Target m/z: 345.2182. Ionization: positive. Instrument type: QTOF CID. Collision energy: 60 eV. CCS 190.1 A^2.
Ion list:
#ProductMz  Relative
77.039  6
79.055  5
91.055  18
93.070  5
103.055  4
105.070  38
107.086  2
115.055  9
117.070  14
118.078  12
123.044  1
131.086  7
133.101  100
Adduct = [M+H]+
Neutral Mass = 344.2100
Diagnostic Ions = 91.055 = benzyl/tropylium, 77.039 = phenyl
Formula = C20H28N2O3
Smiles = c1c(C)oc(C)c1C(=O)NCC(CO)NCc1c(C)cc(C)cc1C
Name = N-[(2S)-3-hydroxy-2-{[(2,4,6-trimethylphenyl)methyl]amino}propyl]-2,5-dimethylfuran-3-carboxamide
